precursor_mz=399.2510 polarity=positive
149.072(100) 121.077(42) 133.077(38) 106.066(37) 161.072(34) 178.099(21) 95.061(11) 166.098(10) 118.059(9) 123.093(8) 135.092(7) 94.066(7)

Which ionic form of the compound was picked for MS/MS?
[M+H]+
What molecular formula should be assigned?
C21H30N6O2
Compound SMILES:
CC(NC(=O)NCC1CC(=O)N(C(C)(C)C)C1c1cnn(C)c1)c1cccnc1
Which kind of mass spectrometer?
Bruker timsTOF Pro 2
Collision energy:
60 eV
CCS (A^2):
195.1
